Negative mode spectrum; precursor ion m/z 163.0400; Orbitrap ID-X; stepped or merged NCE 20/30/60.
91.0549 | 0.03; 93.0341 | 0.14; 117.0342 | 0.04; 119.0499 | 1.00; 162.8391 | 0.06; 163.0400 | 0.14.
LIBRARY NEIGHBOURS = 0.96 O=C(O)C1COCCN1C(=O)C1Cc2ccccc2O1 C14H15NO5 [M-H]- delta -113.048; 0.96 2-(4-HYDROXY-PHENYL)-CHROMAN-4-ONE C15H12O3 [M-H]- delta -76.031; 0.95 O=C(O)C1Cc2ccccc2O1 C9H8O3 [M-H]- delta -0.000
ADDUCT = [M-H]-
CANDIDATE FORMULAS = C9H8O3 (-0.4 ppm), C7H10F2S (+0.9 ppm), C4H9ClN4O (+4.8 ppm)
FORMULA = C9H8O3
FRAGMENTS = 119.0499 C8H7O-, 117.0342 C8H5O-, 93.0341 C6H5O-
NEUTRAL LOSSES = CO2 (carbon dioxide) to 119.0499, CH2O2 (formic acid (or H2O + CO)) to 117.0342
NP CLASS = Shikimates and Phenylpropanoids > Phenylpropanoids (C6-C3) > Cinnamic acids and derivatives
GROUPS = carboxylic acid, phenol, benzene ring
SMILES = O=C(O)C=Cc1ccc(O)cc1
NAME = p-coumaric acid
